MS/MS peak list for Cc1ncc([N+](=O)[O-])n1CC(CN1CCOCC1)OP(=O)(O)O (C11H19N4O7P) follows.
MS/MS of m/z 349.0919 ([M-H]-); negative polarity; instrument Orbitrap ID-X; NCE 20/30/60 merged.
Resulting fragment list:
78.9586 (100)
95.0245 (2)
95.9614 (4)
96.0323 (7)
96.9693 (36)
126.0304 (40)
222.0529 (25)
302.0900 (18)
349.0907 (29)
